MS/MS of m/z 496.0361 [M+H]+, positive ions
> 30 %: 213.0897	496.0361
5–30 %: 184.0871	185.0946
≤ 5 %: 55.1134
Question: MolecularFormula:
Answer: C16H10F9N3O3S
Question: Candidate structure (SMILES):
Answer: Cc1nnc2n1-c1ccccc1C(OS(=O)(=O)C(F)(F)C(F)(F)C(F)(F)C(F)(F)F)=CC2
Question: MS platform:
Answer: Orbitrap ID-X
Question: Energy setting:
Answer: 20% (normalized)
